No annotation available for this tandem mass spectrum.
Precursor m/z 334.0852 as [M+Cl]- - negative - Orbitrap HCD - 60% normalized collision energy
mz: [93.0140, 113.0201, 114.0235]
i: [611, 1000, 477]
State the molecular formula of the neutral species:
C17H17NO4
Canonical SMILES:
OC1COCC(N2c3ccccc3Oc3ccccc32)C1O
